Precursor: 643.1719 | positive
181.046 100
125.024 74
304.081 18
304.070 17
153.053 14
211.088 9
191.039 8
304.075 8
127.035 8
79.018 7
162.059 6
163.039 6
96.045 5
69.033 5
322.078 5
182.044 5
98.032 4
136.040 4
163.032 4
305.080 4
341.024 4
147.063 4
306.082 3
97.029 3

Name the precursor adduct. [2M+H]+. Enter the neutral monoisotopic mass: 321.0813. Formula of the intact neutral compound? C16H13F2NO4. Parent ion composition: C32H27F4N2O8+. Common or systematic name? 5-({[2-(3,4-difluorophenyl)cyclopropyl]formamido}methyl)furan-2-carboxylic acid. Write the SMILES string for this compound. O=C(O)c1ccc(CNC(=O)C2CC2c2ccc(F)c(F)c2)o1. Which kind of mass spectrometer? Bruker timsTOF Pro 2. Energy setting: 60 eV. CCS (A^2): 234.6.
